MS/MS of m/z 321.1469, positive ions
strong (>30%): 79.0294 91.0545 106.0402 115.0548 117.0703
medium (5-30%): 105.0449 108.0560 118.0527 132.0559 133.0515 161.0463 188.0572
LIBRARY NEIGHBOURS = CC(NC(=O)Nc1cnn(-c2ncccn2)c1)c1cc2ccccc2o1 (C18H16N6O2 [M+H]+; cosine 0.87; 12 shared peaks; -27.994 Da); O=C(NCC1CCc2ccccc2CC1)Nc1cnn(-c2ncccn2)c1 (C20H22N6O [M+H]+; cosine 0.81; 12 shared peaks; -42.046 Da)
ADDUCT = [M+H]+
NEUTRAL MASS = 320.1386
FORMULA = C17H16N6O
PRECURSOR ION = C17H17N6O+
DIAGNOSTIC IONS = 91.0545 = benzyl/tropylium
SMILES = c1nn(-c2ncccn2)cc1NC(=O)NC1CCc2ccccc21
INSTRUMENT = Bruker timsTOF Pro 2
COLLISION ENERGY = 60 eV
CCS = 180.0
